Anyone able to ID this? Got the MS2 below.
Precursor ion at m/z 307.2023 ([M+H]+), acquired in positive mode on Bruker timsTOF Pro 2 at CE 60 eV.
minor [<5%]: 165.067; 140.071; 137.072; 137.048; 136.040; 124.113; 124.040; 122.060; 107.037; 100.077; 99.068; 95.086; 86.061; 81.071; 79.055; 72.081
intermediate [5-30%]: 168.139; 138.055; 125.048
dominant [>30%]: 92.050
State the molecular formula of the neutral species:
C17H26N2O3
Can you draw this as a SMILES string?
C(c1nccc(OC)c1OC)N1CCOCC2(CCCC2)C1
